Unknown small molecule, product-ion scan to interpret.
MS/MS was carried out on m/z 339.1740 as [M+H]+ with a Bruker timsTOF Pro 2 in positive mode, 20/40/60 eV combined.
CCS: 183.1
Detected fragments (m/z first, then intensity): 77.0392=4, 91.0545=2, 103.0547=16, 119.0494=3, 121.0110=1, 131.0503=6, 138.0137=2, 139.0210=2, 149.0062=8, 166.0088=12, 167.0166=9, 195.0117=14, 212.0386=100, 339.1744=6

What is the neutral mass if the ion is [M+H]+? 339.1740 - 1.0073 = 338.1667 Da.
Note: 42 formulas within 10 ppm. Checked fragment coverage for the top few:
C15H20F2N6O +0.2 ppm, 80%
C17H26N2O3S +0.9 ppm, 94%
C10H26N8OS2 -1.1 ppm, 55%
C17H24ClFN4 -1.9 ppm, 69%
C13H22N8OS +8.9 ppm, 19%
No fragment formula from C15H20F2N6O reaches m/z 121.0110, yet C17H26N2O3S explains it as C7H5S+.
Top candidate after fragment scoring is C17H26N2O3S at +0.9 ppm with RDBE 6.
Interpreting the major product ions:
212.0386 C9H10NO3S+, loss of C8H17N
195.0117 C9H7O3S+, loss of C8H20N2
167.0166 C8H7O2S+, loss of C9H20N2O
166.0088 C8H6O2S+, loss of C9H21N2O
149.0062 C8H5OS+, loss of C9H22N2O2
131.0503 C9H7O+, loss of C8H20N2O2S
119.0494 C8H7O+, loss of C9H20N2O2S
103.0547 C8H7+, loss of C9H20N2O3S
77.0392 C6H5+, loss of C11H22N2O3S; phenyl
The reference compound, Cc1cc(C)c(S(N)(=O)=O)cc1C(=O)N(CCC(C)C)C1CC1, has the formula C17H26N2O3S.
